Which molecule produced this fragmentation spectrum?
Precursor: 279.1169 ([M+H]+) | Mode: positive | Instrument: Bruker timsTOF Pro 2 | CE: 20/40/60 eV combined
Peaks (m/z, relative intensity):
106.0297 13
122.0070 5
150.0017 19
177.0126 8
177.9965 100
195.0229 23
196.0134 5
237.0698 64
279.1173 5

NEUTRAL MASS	278.1089
FORMULA	C14H18N2O2S
RDBE	7
SMILES	CC(C)N(C(=O)c1csc(-c2ccoc2)n1)C(C)C
NAME	2-(furan-3-yl)-N,N-bis(propan-2-yl)-1,3-thiazole-4-carboxamide
